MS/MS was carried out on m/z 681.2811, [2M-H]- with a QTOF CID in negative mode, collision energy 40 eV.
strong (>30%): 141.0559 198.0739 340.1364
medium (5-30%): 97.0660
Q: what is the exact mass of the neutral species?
341.1439
State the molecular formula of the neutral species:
C17H21F2NO4
What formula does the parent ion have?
C34H41F4N2O8-
Major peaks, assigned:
340.1364 C17H20F2NO4-; 198.0739 C10H10F2NO-; 141.0559 C7H9O3-; 97.0660 C6H9O-
Predicted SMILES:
CC(C)(CC(=O)O)CC(=O)N1CCCc2cc(OC(F)F)ccc21
Exam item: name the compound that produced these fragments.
5-[6-(difluoromethoxy)-1,2,3,4-tetrahydroquinolin-1-yl]-3,3-dimethyl-5-oxopentanoic acid
